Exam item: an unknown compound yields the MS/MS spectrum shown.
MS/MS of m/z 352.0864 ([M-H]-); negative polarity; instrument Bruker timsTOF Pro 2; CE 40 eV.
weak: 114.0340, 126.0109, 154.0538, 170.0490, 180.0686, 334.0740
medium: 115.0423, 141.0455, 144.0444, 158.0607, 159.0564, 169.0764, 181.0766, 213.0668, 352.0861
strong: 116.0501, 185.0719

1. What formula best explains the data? C19H16ClN3O2
2. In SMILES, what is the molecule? O=C(NC1CCN(c2cccc(Cl)c2)C1=O)c1ccc2cc[nH]c2c1
